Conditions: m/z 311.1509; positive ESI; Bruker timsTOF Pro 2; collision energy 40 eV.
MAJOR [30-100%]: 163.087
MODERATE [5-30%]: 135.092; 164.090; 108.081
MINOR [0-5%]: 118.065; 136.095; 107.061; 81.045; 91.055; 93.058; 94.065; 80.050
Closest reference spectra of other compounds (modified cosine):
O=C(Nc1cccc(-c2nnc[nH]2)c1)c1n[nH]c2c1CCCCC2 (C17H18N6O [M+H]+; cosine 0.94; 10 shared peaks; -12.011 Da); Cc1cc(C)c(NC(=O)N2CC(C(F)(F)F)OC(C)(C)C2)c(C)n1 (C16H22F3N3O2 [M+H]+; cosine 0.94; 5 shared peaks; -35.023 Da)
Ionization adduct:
[M+H]+
Top-ranked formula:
C17H18N4O2
Degrees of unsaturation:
11
Substructure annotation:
amide, lactam, benzene ring, pyrazole
Deduced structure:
O=C1NCc2ccc(NC(=O)c3n[nH]c4c3CCCCC4)cc21
